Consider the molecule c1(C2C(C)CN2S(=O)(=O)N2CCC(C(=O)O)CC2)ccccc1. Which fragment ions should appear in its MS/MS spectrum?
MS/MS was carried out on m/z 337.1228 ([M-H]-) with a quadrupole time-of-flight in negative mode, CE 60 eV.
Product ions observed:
# m/z (Th),Rel. Int.
63.9635,100
64.9706,69
93.9972,68
126.0566,34
79.9814,27
92.9889,19
148.0423,16
88.9934,15
110.0607,15
79.9570,15
94.9928,10
80.9657,9
CCS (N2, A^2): 178.1
